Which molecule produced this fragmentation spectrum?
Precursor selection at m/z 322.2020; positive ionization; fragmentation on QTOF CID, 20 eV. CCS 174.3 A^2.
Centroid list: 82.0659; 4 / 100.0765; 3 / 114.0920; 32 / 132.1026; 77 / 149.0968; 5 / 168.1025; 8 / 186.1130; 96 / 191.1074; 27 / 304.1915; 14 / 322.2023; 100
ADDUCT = [M+H]+
FORMULA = C18H27NO4
SMILES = COC1CC(CO)N(C(=O)CCOc2cc(C)cc(C)c2C)C1
